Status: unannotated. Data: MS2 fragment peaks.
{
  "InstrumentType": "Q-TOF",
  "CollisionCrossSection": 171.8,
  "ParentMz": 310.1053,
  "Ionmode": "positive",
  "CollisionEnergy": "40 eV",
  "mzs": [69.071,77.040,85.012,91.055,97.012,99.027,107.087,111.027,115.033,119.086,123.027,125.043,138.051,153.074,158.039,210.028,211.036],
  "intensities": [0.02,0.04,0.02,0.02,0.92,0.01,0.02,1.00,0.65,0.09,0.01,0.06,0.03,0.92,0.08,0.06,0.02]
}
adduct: [M+H]+
formula: C14H19N3OS2
groups: amide, thiophene
smiles: CCc1nnsc1C(=O)NC(c1cccs1)C(C)(C)C
